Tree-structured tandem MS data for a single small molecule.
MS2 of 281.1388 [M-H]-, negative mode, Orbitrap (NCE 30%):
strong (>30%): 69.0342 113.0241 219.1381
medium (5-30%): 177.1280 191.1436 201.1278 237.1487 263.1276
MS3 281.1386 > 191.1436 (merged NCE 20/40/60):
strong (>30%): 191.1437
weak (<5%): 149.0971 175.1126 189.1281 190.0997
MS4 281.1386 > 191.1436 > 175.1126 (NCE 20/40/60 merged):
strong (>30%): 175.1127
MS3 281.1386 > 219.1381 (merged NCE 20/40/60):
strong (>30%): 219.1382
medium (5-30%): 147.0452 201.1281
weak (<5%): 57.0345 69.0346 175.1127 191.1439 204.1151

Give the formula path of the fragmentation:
C15H21O5- -(C2H2O4)-> C13H19O- -(CH4)-> C12H15O-
C15H21O5- -(CH2O3)-> C14H19O2-
1. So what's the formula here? C15H22O5
2. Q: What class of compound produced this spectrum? Prenol lipids / Terpene lactones
3. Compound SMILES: C12CC(C)(C)CC1C(O)C1=C(CC2(C)O)C(=O)OC1O
4. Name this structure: Lactarolide a
